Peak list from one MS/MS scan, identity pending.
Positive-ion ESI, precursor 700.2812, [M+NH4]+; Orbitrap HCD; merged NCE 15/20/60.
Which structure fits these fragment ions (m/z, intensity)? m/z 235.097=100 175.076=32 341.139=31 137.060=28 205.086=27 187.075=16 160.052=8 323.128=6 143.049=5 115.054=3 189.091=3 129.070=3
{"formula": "C32H42O16", "np_class": "Shikimates and Phenylpropanoids > Lignans", "groups": "alcohol; methoxy; glycoside; benzene ring", "smiles": "COc1cc(C2OCC3C(c4ccc(OC5OC(CO)C(O)C(O)C5O)c(OC)c4)OCC23)ccc1OC1OC(CO)C(O)C(O)C1O", "name": "Pinoresinol diglucoside"}
